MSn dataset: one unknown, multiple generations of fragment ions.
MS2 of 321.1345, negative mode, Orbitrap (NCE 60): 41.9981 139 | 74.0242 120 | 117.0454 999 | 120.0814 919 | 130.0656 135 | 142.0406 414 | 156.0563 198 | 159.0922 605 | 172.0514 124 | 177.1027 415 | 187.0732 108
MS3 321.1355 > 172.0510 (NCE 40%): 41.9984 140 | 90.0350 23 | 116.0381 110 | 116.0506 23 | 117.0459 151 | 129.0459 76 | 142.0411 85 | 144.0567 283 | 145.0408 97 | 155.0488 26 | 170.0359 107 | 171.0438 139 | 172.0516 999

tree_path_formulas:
C18H17N4O2- -(C9H11NO)-> C9H6N3O-
ADDUCT: [M-H]-
FORMULA: C18H18N4O2
NAME: N-(2,6-dimethylphenyl)-2-[(1H-indazol-5-yl)formamido]acetamide
SMILES: Cc1cccc(C)c1NC(=O)CNC(=O)c1ccc2[nH]ncc2c1
